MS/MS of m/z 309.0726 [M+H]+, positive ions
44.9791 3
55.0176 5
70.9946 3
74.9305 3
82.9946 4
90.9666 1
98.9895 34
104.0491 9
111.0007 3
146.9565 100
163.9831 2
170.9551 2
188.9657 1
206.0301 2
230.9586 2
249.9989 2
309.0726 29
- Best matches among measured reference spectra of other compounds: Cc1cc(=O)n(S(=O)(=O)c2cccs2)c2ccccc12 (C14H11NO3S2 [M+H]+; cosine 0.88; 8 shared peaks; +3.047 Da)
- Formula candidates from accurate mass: C14H16N2O2S2 (0.0 ppm), C11H20ClF3S2 (+2.0 ppm), C9H17ClN6S2 (+2.8 ppm); 37 CHNOPSFCl formulas within 5 ppm
- Formula: C14H16N2O2S2
- Determine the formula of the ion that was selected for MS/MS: C14H17N2O2S2+
- Notes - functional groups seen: sulfonamide; benzene ring; thiophene
- Tentative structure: CCCN=C(NS(=O)(=O)c1cccs1)c1ccccc1
- MS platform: Orbitrap ID-X
- Which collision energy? merged NCE 20/30/60
